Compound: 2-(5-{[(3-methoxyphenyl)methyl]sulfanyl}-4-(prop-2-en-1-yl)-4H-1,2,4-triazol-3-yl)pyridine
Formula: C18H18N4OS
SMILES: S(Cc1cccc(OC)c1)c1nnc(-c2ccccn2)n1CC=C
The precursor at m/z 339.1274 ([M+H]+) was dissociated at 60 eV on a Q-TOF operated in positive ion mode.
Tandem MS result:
mz_values = [77.040, 78.047, 91.055, 106.042, 121.066]
intensity_values = [25, 21, 100, 14, 82]
ion = ["C6H5+", "C6H6+", "C7H7+", "", "C8H9O+"]
CCS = 177.2
